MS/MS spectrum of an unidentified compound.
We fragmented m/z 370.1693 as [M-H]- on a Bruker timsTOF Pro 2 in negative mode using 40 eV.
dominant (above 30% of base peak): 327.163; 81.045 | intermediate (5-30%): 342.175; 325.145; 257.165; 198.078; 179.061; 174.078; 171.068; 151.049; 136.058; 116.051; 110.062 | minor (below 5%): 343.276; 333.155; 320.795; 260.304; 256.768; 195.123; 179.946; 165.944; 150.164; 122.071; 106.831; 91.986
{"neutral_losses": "CO (carbon monoxide) to 342.175; CHNO (isocyanic acid) to 327.163", "formula": "C19H22FN5O2", "smiles": "O=C(c1cc(N2CCNC2=O)ccc1F)N1CCC(Cc2ncc[nH]2)CC1"}
